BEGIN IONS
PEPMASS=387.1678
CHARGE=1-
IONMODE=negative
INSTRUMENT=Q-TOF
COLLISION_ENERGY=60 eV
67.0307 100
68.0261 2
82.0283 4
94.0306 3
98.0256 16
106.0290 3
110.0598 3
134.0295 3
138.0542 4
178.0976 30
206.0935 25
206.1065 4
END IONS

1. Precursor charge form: [M+HCOO]-
2. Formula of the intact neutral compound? C18H22N4O3
3. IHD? 10
4. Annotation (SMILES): N(CCCn1cccn1)C(=O)C1CC(=O)N(c2ccc(OC)cc2)C1
